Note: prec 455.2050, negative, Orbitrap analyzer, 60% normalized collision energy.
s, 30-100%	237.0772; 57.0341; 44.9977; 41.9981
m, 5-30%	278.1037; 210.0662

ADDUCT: [M+HCOO]-
CANDIDATE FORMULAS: C23H29F3O3 (-0.2 ppm), C21H26N6O3 (+0.4 ppm), C18H35FN2O3S2 (-1.3 ppm), C26H31FOS (-2.8 ppm), C18H33ClF2N4S (-3.5 ppm); 44 CHNOPSFCl formulas within 5 ppm
FORMULA: C21H26N6O3
PRECURSOR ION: C22H27N6O5-
DIAGNOSTIC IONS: 41.9981 = cyanate
SMILES: CN(CCNc1ccc2ncc(-c3ccc(C(N)=O)cc3)n2n1)C(=O)OC(C)(C)C
